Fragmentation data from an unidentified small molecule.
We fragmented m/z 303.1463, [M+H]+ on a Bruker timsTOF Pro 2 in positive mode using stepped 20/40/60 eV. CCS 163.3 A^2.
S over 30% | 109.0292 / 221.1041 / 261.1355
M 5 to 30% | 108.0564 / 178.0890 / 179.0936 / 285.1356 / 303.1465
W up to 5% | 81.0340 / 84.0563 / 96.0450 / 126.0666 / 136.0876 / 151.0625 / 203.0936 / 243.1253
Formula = C15H18N4O3
Smiles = N1(C(=O)c2occc2C)CCC(n2ccc(NC(C)=O)n2)C1
Name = N-{1-[1-(3-methylfuran-2-carbonyl)pyrrolidin-3-yl]-1H-pyrazol-3-yl}acetamide
